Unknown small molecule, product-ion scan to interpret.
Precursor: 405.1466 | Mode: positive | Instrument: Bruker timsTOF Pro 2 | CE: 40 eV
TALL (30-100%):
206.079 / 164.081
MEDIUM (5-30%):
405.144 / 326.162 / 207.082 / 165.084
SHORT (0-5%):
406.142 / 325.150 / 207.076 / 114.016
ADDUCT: [M+Na]+
FORMULA: C18H26N2O5S
SMILES: C(C(=O)NC1(C(=O)OC)CCCCC1)N(c1ccccc1C)S(C)(=O)=O
